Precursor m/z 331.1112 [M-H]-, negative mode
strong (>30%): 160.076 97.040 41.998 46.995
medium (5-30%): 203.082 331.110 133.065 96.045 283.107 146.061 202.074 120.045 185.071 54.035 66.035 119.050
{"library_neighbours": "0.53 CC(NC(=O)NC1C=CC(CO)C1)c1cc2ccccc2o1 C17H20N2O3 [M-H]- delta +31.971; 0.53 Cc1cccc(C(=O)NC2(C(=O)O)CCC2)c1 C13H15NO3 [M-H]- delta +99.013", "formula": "C17H20N2O3S", "diagnostic_ions": "41.998 = cyanate", "rdbe": "9", "smiles": "CSCCC(NC(=O)c1ccccc1)C(=O)NCc1ccco1", "instrument": "Orbitrap ID-X, MSn scans merged into one pseudo-MS2", "collision_energy": "NCE 20/30/40/60 merged"}
